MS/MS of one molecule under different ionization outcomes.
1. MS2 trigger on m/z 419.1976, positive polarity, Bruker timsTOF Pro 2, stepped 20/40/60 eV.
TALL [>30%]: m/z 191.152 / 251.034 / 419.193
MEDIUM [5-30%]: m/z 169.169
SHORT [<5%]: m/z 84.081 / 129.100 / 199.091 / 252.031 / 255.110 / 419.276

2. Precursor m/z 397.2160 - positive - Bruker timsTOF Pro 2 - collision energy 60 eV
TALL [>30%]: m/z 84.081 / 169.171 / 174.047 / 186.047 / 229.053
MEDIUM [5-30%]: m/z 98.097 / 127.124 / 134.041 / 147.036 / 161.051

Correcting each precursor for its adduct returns 396.2084 from 419.1976 as [M+Na]+, 396.2087 from 397.2160 as [M+H]+.
1. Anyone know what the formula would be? C21H25FN6O
2. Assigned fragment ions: from the [M+Na]+ precursor, 251.034 C11H5FN4NaO+, 191.152 C10H20N2Na+, 169.169 C10H21N2+
3. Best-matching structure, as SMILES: CC1CN(C(=O)Nc2ccn(-c3cccc(F)c3C#N)n2)CCN(C2CCC2)C1
